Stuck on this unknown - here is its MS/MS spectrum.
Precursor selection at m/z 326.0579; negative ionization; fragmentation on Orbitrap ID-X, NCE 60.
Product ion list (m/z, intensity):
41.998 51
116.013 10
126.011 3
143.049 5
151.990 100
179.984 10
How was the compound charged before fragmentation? [M-H]-
Exact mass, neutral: 327.0662
So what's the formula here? C18H14ClNO3
How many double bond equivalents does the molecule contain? 12
functional_groups: lactam, ketone, alcohol, benzene ring, aryl chloride
Identify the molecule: 5-chloro-3-hydroxy-3-(1-oxo-1,2,3,4-tetrahydro-2-naphthalenyl)-1,3-dihydro-2H-indol-2-one
Structure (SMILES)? O=C1c2ccccc2CCC1C1(O)C(=O)Nc2ccc(Cl)cc21
